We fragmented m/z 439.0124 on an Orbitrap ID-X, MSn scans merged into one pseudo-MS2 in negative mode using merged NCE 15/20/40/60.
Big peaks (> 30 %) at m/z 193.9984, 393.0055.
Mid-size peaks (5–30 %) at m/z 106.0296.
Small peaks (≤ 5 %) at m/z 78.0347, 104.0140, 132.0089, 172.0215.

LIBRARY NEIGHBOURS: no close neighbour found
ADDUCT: [M+HCOO]-
FORMULA: C15H8ClF5N2O3
FRAGMENTS: 393.0055 C15H7ClF5N2O3-, 193.9984 C7H4ClF3N-, 106.0296 C6H4NO-
SMILES: O=C(Nc1ccc2c(c1)OC(F)(F)O2)Nc1ccc(Cl)c(C(F)(F)F)c1
